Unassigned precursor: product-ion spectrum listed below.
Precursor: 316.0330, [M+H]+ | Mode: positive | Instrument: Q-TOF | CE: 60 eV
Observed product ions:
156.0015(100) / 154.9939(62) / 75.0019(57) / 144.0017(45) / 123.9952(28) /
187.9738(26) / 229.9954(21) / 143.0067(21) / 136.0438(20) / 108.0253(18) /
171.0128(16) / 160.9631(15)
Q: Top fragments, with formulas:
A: 229.9954 C8H6ClFN3S+
Q: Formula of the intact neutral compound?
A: C12H11ClFN3O2S
Q: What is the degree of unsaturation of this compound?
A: 8
Q: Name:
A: N-[5-(2-chloro-6-fluorophenyl)-1,3,4-thiadiazol-2-yl]-3-methoxypropanamide
Q: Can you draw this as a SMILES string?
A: COCCC(=O)Nc1nnc(-c2c(F)cccc2Cl)s1
